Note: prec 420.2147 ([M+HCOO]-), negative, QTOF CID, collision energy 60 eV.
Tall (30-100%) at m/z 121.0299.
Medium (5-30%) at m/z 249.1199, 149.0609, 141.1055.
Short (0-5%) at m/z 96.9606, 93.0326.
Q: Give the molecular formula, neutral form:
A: C20H29N3O4
Q: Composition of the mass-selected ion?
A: C21H30N3O6-
Q: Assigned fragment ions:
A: 149.0609 C9H9O2-, 121.0299 C7H5O2-
Q: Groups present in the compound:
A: amide; urea; benzene ring
Q: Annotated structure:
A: O=C(CCNC(=O)NC1CCCCC1)NCCc1ccc2c(c1)OCCO2
